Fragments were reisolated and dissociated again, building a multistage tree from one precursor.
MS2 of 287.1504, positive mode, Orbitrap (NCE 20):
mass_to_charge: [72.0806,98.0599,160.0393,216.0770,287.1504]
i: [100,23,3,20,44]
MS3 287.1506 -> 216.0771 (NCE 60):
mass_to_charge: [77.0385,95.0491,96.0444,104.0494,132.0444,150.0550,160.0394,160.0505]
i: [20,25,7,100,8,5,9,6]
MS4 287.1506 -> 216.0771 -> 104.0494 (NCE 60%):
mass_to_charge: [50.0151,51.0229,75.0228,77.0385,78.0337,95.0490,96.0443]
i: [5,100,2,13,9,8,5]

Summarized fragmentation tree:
C15H19N4O2+ -(C4H9N)-> C11H10N3O2+ -(C4H4N2O2)-> C7H6N+
Q: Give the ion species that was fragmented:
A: [M+H]+
Q: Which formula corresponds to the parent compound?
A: C15H18N4O2
Q: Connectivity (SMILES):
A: Cc1noc(-c2ccc(C)c(NC(=O)N3CCCC3)c2)n1
